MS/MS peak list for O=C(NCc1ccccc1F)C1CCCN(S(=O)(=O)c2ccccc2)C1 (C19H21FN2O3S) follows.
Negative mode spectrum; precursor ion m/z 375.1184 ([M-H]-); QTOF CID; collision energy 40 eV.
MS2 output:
77.0386   9.2 = C6H5-
93.0351   5.3 = C6H5O-
131.0397   2.7
132.0446   3.0 = C8H6NO-
141.0017   100.0 = C6H5O2S-
156.0130   12.8 = C6H6NO2S-
182.0285   8.3 = C8H8NO2S-
224.0757   36.9
